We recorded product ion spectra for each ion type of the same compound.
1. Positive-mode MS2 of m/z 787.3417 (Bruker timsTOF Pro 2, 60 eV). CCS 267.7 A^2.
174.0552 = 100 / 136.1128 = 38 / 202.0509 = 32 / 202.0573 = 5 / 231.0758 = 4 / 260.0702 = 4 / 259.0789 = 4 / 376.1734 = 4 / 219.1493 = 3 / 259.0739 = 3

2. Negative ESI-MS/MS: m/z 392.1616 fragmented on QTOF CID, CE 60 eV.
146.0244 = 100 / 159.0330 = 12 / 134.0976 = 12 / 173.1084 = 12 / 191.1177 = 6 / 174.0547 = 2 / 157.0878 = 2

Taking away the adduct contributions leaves 393.1672 from 787.3417 as [2M+H]+; 393.1689 from 392.1616 as [M-H]-.
Q: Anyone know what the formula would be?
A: C22H23N3O4
Q: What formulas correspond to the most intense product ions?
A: from the [M-H]- precursor, 191.1177 C11H15N2O-; 173.1084 C11H13N2-; 159.0330 C9H5NO2-; 146.0244 C8H4NO2-; 134.0976 C9H12N-
Q: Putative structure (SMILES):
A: Cc1cc(C)c(NC(=O)CNC(=O)C(C)N2C(=O)c3ccccc3C2=O)c(C)c1
Q: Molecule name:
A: 2-(1,3-dioxo-2,3-dihydro-1H-isoindol-2-yl)-N-{[(2,4,6-trimethylphenyl)carbamoyl]methyl}propanamide
